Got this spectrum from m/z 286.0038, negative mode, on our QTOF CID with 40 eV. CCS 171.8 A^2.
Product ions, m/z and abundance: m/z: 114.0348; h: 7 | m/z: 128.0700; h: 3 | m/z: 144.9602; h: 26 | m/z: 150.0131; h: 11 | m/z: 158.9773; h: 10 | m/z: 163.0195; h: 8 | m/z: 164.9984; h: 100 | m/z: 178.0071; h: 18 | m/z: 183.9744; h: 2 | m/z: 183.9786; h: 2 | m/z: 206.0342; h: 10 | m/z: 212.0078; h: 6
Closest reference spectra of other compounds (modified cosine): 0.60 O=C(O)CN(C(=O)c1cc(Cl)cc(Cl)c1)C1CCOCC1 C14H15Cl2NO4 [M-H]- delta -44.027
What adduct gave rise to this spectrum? [M-H]-
Which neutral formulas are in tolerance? C12H11Cl2NO3 (-1.8 ppm), C6H5F4N5O2S (+3.7 ppm), C13H6ClN3O3 (+4.6 ppm); 49 CHNOPSFCl formulas within 10 ppm
Top-ranked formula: C12H11Cl2NO3
Major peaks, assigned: 206.0342 C11H9ClNO-, 164.9984 C8H4ClNO-, 144.9602 C6H3Cl2-
Key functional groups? carboxylic acid; amide; benzene ring; aryl chloride
2D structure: O=C(O)CN(C(=O)c1cc(Cl)ccc1Cl)C1CC1
Library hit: 2-[N-cyclopropyl-1-(2,5-dichlorophenyl)formamido]acetic acid
